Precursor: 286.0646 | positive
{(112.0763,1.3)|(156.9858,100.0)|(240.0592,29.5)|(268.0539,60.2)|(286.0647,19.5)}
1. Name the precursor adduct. [M+H]+
2. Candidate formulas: C13H13ClFNO3 (+1.8 ppm), C9H12ClN7S (+3.4 ppm), C10H11N3O7 (-8.3 ppm); 42 CHNOPSFCl formulas within 10 ppm
3. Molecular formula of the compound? C13H13ClFNO3
4. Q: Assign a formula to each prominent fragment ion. 268.0539 C13H12ClFNO2+; 240.0592 C12H12ClFNO+; 156.9858 C7H3ClFO+
5. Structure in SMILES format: O=C(O)C1CCCN(C(=O)c2cccc(F)c2Cl)C1
6. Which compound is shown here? 1-(2-chloro-3-fluorobenzoyl)piperidine-3-carboxylic acid
7. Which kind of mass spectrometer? Bruker timsTOF Pro 2
8. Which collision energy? 20 eV
9. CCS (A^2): 154.1
